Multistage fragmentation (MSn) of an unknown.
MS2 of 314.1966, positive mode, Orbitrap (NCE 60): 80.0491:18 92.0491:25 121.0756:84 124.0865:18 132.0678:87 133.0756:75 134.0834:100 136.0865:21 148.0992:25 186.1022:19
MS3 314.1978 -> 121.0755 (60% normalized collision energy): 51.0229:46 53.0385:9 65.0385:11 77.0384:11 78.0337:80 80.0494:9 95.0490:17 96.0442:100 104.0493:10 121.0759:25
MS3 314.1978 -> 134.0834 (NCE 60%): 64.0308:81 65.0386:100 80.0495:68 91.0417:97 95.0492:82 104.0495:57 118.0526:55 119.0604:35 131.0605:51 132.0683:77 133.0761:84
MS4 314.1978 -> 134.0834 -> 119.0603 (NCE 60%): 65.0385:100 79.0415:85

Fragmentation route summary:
C17H24N5O+ -(C10H15N3O)-> C7H9N2+
C17H24N5O+ -(C9H14N3O)-> C8H10N2+ -(CH3)-> C7H7N2+
adduct	[M+H]+
formula	C17H23N5O
smiles	Cc1cnc(NCc2ccnc(N3CCOC(C)C3)c2)nc1C
